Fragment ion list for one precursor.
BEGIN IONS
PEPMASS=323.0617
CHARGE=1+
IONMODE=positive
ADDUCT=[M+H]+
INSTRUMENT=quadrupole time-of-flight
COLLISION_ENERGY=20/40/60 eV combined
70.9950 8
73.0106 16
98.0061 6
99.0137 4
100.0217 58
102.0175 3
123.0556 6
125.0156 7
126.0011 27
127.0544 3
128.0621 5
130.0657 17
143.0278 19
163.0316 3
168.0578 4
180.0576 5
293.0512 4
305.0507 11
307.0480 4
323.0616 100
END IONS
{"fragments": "143.0278 C5H7N2OS+, 126.0011 C5H4NOS+, 100.0217 C4H6NS+", "formula": "C15H15ClN2O2S", "rdbe": "9", "smiles": "Cc1ncsc1C(=O)NC1CCOC1c1ccc(Cl)cc1", "name": "N-[2-(4-chlorophenyl)oxolan-3-yl]-4-methyl-1,3-thiazole-5-carboxamide"}
